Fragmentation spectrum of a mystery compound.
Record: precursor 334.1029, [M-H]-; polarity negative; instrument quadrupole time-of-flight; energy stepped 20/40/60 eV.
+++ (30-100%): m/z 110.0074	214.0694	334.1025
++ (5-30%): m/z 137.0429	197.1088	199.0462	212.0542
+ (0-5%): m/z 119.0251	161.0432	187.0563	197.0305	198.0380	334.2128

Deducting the [M-H]- adduct from the precursor gives 334.1029 + 1.0073 = 335.1102 Da.
Of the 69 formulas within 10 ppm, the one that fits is C19H17N3OS (+2.8 ppm, RDBE 13).
Main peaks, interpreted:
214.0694 C13H12NS-, loss of C6H4N2O
212.0542 C13H10NS-, loss of C6H6N2O
199.0462 C12H9NS-, loss of C7H7N2O
197.0305 C12H7NS-, loss of C7H9N2O
137.0429 C8H9S-, loss of C11H7N3O
110.0074 C5H4NS-, loss of C14H12N2O
Final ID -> Cc1ccc(Sc2ncccc2C(=O)Nc2ccncc2)cc1C | C19H17N3OS
